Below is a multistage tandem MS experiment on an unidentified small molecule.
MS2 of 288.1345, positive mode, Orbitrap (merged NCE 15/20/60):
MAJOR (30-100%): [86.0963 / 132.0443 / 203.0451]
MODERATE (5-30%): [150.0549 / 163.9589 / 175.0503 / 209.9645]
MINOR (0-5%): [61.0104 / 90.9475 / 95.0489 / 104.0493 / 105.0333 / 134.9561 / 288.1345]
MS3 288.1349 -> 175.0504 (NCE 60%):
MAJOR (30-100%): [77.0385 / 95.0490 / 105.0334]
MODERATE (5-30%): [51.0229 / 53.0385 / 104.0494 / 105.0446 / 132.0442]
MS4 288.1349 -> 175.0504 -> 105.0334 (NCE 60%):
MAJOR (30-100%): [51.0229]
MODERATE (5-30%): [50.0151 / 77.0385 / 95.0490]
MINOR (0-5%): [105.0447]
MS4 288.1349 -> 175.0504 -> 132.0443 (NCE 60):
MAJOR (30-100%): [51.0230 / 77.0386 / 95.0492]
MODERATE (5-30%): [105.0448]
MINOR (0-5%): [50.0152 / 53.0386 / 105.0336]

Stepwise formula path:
C15H18N3O3+ -(C6H11NO)-> C9H7N2O2+ -(CHNO)-> C8H6NO+
adduct: [M+H]+
formula: C15H17N3O3
smiles: O=C(Cn1c(=O)[nH]c(=O)c2ccccc21)N1CCCCC1
